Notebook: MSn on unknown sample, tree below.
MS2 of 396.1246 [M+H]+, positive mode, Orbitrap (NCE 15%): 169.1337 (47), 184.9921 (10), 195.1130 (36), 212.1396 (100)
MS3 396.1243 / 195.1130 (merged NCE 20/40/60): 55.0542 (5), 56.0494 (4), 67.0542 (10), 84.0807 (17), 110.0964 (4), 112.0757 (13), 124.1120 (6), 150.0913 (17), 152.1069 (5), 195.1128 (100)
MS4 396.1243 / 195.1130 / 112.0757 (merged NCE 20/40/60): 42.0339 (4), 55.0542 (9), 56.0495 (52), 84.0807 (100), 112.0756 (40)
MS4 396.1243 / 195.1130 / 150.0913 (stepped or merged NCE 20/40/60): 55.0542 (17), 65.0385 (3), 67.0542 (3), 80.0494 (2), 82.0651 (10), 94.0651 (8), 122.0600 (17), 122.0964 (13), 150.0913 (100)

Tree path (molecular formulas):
C19H24Cl2N3O2+, minus C9H9Cl2N gives C10H15N2O2+, minus C4H5NO gives C6H10NO+
C19H24Cl2N3O2+, minus C9H9Cl2N gives C10H15N2O2+, minus CH3NO gives C9H12NO+
{"formula": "C19H23Cl2N3O2", "smiles": "O=C1CC(C2CCCCN2C(=O)NC2CCc3c2ccc(Cl)c3Cl)CN1"}
